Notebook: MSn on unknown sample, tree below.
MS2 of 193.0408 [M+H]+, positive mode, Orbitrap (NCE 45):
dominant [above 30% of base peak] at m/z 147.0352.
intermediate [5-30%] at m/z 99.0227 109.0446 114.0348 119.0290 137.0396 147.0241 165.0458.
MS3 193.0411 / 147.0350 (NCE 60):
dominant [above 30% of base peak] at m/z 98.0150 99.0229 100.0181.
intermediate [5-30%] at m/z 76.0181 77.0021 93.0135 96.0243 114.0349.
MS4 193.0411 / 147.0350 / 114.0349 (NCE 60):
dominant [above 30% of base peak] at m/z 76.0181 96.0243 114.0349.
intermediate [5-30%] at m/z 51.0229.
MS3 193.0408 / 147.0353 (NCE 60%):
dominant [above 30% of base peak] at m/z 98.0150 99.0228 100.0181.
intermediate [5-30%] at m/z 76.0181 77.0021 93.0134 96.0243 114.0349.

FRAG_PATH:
C9H6FN2O2+, minus CH2O2 gives C8H4FN2+
C9H6FN2O2+, minus CH2O2 gives C8H4FN2+
- State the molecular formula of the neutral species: C9H5FN2O2
- Molecular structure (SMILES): O=C(O)c1cc2ccc(F)cc2nn1
